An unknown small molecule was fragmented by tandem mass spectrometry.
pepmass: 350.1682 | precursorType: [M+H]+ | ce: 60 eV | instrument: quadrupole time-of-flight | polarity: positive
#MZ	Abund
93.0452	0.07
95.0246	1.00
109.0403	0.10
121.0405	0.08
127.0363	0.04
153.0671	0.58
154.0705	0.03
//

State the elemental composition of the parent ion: C18H22F2N3O2+
Formula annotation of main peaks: 153.0671 C7H9N2O2+; 127.0363 C7H5F2+; 93.0452 C5H5N2+
Fragment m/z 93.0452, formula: C5H5N2+
Which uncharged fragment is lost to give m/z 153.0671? C11H13F2N
Molecular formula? C18H21F2N3O2
Which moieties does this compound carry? amide, methoxy, benzene ring, pyrrolidine, pyrazole, aryl fluoride
Which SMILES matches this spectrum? c1(F)cc(CC2CCN(C(=O)c3ccn(CCOC)n3)C2)ccc1F
